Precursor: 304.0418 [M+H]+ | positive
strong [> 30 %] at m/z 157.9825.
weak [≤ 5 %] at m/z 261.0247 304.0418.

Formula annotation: C13H10ClN5S. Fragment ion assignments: 157.9825 C6H5ClNS+. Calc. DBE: 11. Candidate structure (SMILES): Nc1ccc(Sc2nnnn2-c2ccccc2)c(Cl)c1. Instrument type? Orbitrap ID-X. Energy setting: NCE 20.
